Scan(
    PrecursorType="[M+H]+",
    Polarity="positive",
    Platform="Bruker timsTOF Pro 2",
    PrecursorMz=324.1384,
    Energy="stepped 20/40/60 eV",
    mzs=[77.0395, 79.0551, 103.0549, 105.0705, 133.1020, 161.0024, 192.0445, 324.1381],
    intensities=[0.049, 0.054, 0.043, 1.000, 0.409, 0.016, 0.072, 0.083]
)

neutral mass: 323.1304
precursor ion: C15H22N3O3S+
fragments: 133.1020 C10H13+; 105.0705 C8H9+; 103.0549 C8H7+; 79.0551 C6H7+; 77.0395 C6H5+
diagnostic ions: 77.0395 = phenyl
formula: C15H21N3O3S
rdbe: 7
groups: aniline nitrogen; sulfonamide; benzene ring
smiles: Cc1ccc(CC(C)N(C)S(=O)(=O)c2c(N)noc2C)cc1
